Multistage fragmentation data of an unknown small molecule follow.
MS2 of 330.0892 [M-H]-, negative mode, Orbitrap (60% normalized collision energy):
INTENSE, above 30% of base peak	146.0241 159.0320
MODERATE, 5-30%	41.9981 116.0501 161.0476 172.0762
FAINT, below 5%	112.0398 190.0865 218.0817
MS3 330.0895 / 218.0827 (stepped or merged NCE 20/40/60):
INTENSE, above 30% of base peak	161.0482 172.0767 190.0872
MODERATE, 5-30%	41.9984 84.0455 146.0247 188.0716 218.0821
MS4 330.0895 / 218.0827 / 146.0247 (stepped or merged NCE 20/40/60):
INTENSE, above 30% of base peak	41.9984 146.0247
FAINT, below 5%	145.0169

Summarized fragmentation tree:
C18H17ClNO3-, minus C6H5Cl gives C12H12NO3-, minus C4H8O gives C8H4NO2-
{"formula": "C18H18ClNO3", "smiles": "CCC(CO)NC(=O)c1ccccc1C(=O)c1ccc(Cl)cc1"}
